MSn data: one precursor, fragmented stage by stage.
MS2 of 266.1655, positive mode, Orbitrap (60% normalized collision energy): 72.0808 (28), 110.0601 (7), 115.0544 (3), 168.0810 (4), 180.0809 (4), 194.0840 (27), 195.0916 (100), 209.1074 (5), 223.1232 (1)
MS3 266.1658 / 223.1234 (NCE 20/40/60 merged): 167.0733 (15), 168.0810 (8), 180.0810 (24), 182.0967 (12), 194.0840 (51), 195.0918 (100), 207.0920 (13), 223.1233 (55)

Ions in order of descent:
C17H20N3+, minus C2H5N gives C15H15N2+
adduct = [M+H]+
formula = C17H19N3
class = Organoheterocyclic compounds > Piperazinoazepines
name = mirtazapine
smiles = CN1CCN2c3ncccc3Cc3ccccc3C2C1
